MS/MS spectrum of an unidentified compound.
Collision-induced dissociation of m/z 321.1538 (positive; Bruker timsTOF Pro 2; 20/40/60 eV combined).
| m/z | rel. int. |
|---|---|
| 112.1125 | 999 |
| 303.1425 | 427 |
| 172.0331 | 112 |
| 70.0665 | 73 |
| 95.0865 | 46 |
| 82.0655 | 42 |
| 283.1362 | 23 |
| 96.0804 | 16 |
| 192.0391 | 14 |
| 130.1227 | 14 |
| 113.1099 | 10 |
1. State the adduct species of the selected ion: [M+H]+
2. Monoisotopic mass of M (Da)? 320.1460
3. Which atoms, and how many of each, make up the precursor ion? C13H20F3N4O2+
4. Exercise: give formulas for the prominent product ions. 303.1425 C13H18F3N4O+; 112.1125 C7H14N+; 70.0665 C4H8N+
5. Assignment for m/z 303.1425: C13H18F3N4O+
6. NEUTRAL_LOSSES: H2O (water) to 303.1425
7. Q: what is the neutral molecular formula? C13H19F3N4O2
8. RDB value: 5
9. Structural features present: alcohol, urea, pyrazole, trifluoromethyl
10. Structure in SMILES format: Cn1cc(NC(=O)N(CC(C)(C)O)C2CC2)c(C(F)(F)F)n1
